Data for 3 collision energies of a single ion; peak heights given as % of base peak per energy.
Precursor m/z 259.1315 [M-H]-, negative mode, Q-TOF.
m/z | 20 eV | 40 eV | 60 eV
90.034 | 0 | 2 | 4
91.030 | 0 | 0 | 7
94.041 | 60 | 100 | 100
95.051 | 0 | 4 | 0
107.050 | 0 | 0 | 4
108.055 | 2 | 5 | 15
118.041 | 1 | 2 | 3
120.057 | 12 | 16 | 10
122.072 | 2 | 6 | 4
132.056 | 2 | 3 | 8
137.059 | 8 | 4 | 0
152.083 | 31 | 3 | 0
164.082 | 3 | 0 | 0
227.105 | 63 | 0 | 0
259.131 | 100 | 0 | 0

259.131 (C12H15N6O-) rules the low-energy spectrum, and 94.041 (C4H4N3-) rules the high-energy one.
Q: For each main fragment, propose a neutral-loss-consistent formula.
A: 227.105 C11H11N6-, 152.083 C7H10N3O-, 120.057 C6H6N3-, 108.055 C5H6N3-, 94.041 C4H4N3-
Q: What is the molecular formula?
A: C12H16N6O
Q: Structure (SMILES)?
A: COC1CC(c2nc(C)n[nH]2)N(c2cnccn2)C1
Q: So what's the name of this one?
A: 2-[(2S,4R)-4-methoxy-2-(3-methyl-1H-1,2,4-triazol-5-yl)pyrrolidin-1-yl]pyrazine
